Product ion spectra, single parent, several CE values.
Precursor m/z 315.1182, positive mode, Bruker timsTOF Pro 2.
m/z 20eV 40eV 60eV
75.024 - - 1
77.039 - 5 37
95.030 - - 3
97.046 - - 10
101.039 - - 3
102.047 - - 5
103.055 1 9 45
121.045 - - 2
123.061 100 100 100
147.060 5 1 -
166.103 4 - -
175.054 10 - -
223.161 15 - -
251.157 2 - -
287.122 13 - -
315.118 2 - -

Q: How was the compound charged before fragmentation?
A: [M+H]+
Q: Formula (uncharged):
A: C14H19FN2O3S
Q: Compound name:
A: 3-ethyl-4-[(2-fluoro-4-methylphenyl)methanesulfonyl]piperazin-2-one
Q: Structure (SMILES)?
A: CCC1C(=O)NCCN1S(=O)(=O)Cc1ccc(C)cc1F
